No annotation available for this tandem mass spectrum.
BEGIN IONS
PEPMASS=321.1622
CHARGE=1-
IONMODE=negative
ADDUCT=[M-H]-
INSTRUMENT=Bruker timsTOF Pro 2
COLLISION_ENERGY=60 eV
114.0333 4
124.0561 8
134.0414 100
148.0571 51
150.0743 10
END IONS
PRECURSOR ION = C17H22FN2O3-
FORMULA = C17H23FN2O3
SMILES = CCCN(CC(=O)O)C1CCCN(c2ccc(F)cc2C)C1=O
